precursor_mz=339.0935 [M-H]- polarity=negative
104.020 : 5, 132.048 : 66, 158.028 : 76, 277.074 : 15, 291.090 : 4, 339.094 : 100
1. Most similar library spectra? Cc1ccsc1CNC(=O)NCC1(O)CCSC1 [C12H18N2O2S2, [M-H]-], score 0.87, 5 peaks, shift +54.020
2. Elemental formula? C16H21ClN2O2S
3. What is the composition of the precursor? C16H20ClN2O2S-
4. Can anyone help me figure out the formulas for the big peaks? 291.090 C15H16ClN2O2-, 277.074 C14H14ClN2O2-, 158.028 C6H8NO2S-, 132.048 C5H10NOS-
5. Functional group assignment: alcohol; urea; thioether; benzene ring; aryl chloride
6. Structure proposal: O=C(NCC1(O)CCSC1)NCC1(c2ccc(Cl)cc2)CC1
7. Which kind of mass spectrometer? Bruker timsTOF Pro 2
8. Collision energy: 20 eV
9. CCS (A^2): 182.6
